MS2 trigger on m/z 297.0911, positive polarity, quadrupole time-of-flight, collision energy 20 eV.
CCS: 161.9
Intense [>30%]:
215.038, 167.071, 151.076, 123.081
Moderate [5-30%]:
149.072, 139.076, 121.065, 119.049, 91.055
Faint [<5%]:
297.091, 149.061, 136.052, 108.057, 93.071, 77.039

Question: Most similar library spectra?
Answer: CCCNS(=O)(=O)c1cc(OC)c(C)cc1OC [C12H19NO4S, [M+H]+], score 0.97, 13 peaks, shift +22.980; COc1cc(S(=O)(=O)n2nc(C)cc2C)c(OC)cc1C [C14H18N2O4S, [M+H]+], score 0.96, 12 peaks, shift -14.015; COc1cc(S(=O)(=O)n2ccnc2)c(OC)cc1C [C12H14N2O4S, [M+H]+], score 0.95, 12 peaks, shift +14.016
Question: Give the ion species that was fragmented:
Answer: [M+H]+
Question: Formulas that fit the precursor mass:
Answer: C10H17FN2O5S (-1.3 ppm), C8H11F3N6O3 (-2.2 ppm), C13H16N2O4S (+2.5 ppm), C8H17ClN6O2S (+5.4 ppm), C15H14F2O4 (-7.4 ppm); 48 CHNOPSFCl formulas within 10 ppm
Question: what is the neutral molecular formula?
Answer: C13H16N2O4S
Question: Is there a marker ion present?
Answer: 77.039 = phenyl
Question: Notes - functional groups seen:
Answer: methoxy; benzene ring; pyrazole
Question: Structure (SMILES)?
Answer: COc1cc(S(=O)(=O)n2ccc(C)n2)c(OC)cc1C
